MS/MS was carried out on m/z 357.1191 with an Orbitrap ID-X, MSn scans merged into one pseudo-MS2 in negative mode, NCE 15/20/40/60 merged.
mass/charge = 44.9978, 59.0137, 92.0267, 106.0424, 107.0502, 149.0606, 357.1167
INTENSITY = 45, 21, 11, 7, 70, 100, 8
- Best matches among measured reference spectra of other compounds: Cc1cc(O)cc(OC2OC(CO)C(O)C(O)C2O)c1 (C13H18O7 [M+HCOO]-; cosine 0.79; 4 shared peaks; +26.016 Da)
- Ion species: [M+HCOO]-
- Possible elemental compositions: C15H20O7 (0.0 ppm), C10H21ClN4O5 (+2.7 ppm), C12H21FO8 (-3.7 ppm), C15H24Cl2F2 (-4.5 ppm); 23 CHNOPSFCl formulas within 5 ppm
- Candidate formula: C15H20O7
- For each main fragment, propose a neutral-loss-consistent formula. 149.0606 C9H9O2-; 107.0502 C7H7O-; 106.0424 C7H6O-; 59.0137 C2H3O2-; 44.9978 CHO2-
- Determine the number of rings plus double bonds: 6
- Common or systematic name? Juniperoside III
- Structure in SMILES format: CC(=O)c1c(C)cccc1OC1OC(CO)C(O)C(O)C1O
